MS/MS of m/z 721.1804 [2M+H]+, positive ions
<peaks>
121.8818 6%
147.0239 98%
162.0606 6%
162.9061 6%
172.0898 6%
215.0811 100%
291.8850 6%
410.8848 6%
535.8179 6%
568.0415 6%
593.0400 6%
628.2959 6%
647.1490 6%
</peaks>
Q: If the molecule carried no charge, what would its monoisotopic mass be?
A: 360.0868
Q: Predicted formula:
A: C14H15F3N4O2S
Q: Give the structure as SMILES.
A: Cn1cc(S(=O)(=O)N2CCN(CC(F)(F)F)c3ccccc32)cn1
Q: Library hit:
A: 1-[(1-methyl-1H-pyrazol-4-yl)sulfonyl]-4-(2,2,2-trifluoroethyl)-1,2,3,4-tetrahydroquinoxaline
Q: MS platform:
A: Bruker timsTOF Pro 2
Q: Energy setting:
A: 60 eV
Q: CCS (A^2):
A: 235.1
